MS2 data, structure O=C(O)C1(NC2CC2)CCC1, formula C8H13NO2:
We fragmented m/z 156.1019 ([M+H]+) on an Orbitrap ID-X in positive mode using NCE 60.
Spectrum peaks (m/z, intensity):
41.038 (37); 42.034 (24); 43.018 (15); 53.038 (100); 54.034 (38); 55.054 (38); 58.065 (18); 82.065 (40)
